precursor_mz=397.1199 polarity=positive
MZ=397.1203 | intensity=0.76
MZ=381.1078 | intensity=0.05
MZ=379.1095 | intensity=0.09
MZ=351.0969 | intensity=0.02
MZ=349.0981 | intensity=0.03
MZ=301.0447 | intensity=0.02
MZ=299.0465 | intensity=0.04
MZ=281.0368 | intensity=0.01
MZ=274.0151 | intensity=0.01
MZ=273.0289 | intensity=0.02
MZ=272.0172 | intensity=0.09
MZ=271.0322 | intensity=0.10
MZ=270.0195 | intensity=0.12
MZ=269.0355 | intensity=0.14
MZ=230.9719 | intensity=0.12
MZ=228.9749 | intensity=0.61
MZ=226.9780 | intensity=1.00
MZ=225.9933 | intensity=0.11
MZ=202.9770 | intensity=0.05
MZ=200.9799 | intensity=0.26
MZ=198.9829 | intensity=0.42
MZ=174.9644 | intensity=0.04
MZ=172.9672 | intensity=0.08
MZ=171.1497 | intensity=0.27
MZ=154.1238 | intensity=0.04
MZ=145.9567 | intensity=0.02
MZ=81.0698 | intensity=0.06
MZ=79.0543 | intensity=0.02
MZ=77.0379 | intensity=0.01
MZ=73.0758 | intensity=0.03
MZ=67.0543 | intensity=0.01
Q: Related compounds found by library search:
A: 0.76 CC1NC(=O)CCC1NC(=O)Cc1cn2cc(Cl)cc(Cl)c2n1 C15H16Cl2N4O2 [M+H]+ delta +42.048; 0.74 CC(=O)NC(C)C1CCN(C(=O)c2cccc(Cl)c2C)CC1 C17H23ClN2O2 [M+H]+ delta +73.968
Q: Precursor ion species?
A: [M+H]+
Q: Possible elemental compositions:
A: C11H22Cl2N10S (-0.1 ppm), C20H23F2O2PS (+0.5 ppm), C13H25Cl2F3N4S (-0.7 ppm), C18H22Cl2N4O2 (+1.6 ppm), C15H26FN2O3PS2 (+5.0 ppm); 188 CHNOPSFCl formulas within 10 ppm
Q: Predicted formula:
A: C18H22Cl2N4O2
Q: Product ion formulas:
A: 226.9780 C9H5Cl2N2O+, 198.9829 C8H5Cl2N2+, 171.1497 C9H19N2O+
Q: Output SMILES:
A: O1CCC2(CCNCCN2C(=O)Cc2cn3cc(Cl)cc(Cl)c3n2)CC1
Q: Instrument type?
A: Bruker timsTOF Pro 2
Q: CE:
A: 20/40/60 eV combined
Q: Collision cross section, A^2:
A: 184.2
